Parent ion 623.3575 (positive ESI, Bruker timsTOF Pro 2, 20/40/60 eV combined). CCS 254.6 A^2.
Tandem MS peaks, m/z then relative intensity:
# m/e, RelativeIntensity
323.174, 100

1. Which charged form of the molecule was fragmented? [2M+Na]+
2. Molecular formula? C18H24N2O2
3. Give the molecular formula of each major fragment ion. 323.174 C18H24N2NaO2+
4. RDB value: 8
